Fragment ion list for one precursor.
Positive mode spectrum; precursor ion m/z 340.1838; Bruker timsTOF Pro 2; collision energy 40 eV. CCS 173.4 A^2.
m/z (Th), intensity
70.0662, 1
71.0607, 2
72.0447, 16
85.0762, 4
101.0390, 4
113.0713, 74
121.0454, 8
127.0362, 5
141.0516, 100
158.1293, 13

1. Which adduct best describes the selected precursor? [M+H]+
2. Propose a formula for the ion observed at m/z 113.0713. C5H9N2O+
3. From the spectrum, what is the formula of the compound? C17H23F2N3O2
4. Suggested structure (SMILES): CC(CC(=O)N1CCN(C(=O)N(C)C)CC1)c1ccc(F)cc1F
